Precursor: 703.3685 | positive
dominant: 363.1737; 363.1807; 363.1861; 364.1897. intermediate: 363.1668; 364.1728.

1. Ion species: [2M+Na]+
2. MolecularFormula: C19H24N4O2
3. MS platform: Bruker timsTOF Pro 2
4. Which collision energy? 20 eV
5. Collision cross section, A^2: 284.7
